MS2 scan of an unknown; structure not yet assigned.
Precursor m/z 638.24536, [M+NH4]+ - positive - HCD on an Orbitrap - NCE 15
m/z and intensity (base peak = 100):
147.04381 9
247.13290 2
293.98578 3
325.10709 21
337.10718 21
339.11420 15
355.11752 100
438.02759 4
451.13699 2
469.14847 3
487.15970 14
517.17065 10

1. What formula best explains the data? C30H36O14
2. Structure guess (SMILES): COc1cc(C2Oc3c(OC)cc(C=CC(=O)OCC4OC(OC(C)(C)C(=O)O)C(O)C(O)C4O)cc3C2CO)ccc1O
